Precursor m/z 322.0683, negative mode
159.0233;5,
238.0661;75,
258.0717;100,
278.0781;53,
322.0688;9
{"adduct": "[M-H]-", "candidate_formulas": "C11H15F2N3O4S (+1.4 ppm), C11H19Cl2N5S (+5.4 ppm), C8H15Cl2N9O (-6.5 ppm); 76 CHNOPSFCl formulas within 10 ppm", "formula": "C11H15F2N3O4S", "neutral_losses": "CO2 (carbon dioxide) to 278.0781", "groups": "carboxylic acid, sulfonamide, piperidine, pyrazole", "smiles": "N1(S(=O)(=O)c2cnn(CC)c2)CCC(F)(F)C(C(=O)O)C1", "instrument": "Bruker timsTOF Pro 2", "collision_energy": "20 eV", "ccs": "160.0"}
